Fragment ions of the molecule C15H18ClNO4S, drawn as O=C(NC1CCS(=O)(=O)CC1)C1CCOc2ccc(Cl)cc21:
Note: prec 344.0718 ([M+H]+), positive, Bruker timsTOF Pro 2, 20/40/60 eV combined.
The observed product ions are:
mass	344.0722	167.0267	150.0594	139.0321	132.0580	131.0500	103.0552	77.0397
norm. int.	0.178	1.000	0.041	0.259	0.122	0.049	0.207	0.029
CCS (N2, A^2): 177.6
